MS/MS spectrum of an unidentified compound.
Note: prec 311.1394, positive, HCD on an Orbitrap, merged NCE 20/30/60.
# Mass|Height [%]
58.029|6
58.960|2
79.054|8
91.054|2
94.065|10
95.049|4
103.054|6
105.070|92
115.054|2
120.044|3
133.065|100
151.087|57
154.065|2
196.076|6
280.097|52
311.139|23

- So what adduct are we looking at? [M+H]+
- Candidate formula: C18H18N2O3
- In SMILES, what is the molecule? CNC(=O)c1cccc(NC(=O)C2CCOc3ccccc32)c1
